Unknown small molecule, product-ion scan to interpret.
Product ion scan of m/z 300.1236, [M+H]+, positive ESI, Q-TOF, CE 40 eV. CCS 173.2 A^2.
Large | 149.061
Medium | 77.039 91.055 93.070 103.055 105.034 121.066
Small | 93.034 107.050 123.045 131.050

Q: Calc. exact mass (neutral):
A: 299.1158
Q: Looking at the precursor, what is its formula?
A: C17H18NO4+
Q: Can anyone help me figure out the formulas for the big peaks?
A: 149.061 C9H9O2+; 121.066 C8H9O+; 107.050 C7H7O+; 105.034 C7H5O+; 103.055 C8H7+; 93.070 C7H9+; 91.055 C7H7+; 77.039 C6H5+
Q: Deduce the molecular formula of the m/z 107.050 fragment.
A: C7H7O+
Q: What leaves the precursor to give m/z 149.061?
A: C8H9NO2
Q: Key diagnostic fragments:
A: 105.034 = benzoyl; 91.055 = benzyl/tropylium; 77.039 = phenyl
Q: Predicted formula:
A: C17H17NO4
Q: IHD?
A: 10
Q: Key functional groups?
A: carboxylic acid; secondary amine; benzene ring
Q: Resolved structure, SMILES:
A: O=C(O)c1ccc(CNCc2cccc3c2OCCO3)cc1
